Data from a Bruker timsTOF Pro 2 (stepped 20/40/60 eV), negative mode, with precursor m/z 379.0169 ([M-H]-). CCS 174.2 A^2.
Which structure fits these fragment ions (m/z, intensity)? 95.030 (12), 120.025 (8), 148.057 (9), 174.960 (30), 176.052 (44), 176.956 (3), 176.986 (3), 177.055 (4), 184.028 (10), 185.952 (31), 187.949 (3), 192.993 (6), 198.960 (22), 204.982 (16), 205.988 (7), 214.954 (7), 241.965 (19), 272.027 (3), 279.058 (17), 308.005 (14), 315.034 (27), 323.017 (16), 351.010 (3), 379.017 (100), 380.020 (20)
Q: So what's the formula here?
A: C16H11Cl2FN4O2
Q: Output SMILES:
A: O=C(Nc1cc(Cl)c(O)c(Cl)c1)c1cn(Cc2cccc(F)c2)nn1
Q: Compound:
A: N-(3,5-dichloro-4-hydroxyphenyl)-1-[(3-fluorophenyl)methyl]-1H-1,2,3-triazole-4-carboxamide
